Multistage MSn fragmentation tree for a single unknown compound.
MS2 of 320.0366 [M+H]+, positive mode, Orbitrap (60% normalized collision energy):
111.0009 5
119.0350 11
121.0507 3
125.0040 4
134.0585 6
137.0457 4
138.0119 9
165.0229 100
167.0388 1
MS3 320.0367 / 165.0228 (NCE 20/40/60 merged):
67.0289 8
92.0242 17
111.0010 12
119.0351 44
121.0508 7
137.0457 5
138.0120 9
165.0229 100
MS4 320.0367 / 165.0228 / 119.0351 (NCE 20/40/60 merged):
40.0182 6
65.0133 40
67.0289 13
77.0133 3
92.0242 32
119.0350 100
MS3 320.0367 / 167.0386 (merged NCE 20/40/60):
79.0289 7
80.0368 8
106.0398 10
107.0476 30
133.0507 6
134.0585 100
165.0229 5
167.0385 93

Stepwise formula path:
C13H11ClN5OS+, minus C7H6ClNO gives C6H5N4S+, minus CH2S gives C5H3N4+
C13H11ClN5OS+, minus C7H4ClNO gives C6H7N4S+
1. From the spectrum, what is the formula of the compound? C13H10ClN5OS
2. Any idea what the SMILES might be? O=C(CSc1ncnc2nc[nH]c12)Nc1ccccc1Cl
